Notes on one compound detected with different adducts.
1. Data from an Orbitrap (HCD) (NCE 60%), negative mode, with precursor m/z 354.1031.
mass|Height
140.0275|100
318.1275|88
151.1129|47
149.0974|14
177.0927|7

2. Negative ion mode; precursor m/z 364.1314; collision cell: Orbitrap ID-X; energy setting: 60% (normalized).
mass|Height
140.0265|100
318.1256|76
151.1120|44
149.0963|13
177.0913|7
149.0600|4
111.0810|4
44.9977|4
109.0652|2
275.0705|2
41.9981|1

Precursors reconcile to 319.1337 from 354.1031 as [M+Cl]-, 319.1332 from 364.1314 as [M+HCOO]-.
Question: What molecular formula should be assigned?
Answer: C18H22ClNO2
Question: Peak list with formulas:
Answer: from the [M+Cl]- precursor, 318.1275 C18H21ClNO2-, 177.0927 C11H13O2-, 151.1129 C10H15O-, 149.0974 C10H13O-, 140.0275 C7H7ClN-
Question: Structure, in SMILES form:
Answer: Cc1ccc(NC(=O)C23CCC(C)(C(=O)C2)C3(C)C)cc1Cl
